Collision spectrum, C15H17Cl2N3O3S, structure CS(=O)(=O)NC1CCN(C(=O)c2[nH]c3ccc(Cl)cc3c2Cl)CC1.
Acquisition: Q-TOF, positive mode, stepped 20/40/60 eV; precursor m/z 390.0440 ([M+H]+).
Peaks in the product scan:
[84.081, 0.41],
[156.961, 0.16],
[179.085, 1.00],
[183.972, 0.23],
[205.064, 0.07],
[211.967, 0.59],
[295.040, 0.06],
[390.044, 0.24]
CCS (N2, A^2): 184.6
